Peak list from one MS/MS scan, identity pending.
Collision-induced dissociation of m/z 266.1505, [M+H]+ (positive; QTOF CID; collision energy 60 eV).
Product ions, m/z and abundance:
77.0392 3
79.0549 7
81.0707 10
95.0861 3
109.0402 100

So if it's [M+H]+, the molecule itself is 266.1505 - 1.0073 = 265.1432 Da.
Mass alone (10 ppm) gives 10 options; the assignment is C13H19N3O3, error +2.2 ppm, RDBE 6.
Which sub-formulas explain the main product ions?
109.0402 C5H5N2O+, loss of C8H15NO2
81.0707 C6H9+, loss of C7H11N3O3
79.0549 C6H7+, loss of C7H13N3O3
77.0392 C6H5+, loss of C7H15N3O3
The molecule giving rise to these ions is Cc1cc(C(=O)NC2(CC(=O)O)CCCCC2)n[nH]1 (C13H19N3O3).
